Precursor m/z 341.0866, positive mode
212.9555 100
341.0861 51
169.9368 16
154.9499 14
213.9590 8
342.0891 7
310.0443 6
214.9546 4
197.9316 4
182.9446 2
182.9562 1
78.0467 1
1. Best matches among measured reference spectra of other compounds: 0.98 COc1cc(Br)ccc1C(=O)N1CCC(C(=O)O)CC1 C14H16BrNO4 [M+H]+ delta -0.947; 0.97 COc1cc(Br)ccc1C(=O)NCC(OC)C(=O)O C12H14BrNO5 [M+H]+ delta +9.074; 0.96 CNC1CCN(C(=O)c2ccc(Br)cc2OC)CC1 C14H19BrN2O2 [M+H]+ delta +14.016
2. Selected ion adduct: [M+H]+
3. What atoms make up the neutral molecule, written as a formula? C15H21BrN2O2
4. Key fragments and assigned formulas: 212.9555 C8H6BrO2+; 169.9368 C6H3BrO+; 154.9499 C6H4Br+
5. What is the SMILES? CNCC1CCCN(C(=O)c2ccc(Br)cc2OC)C1
6. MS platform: Bruker timsTOF Pro 2
7. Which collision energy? stepped 20/40/60 eV
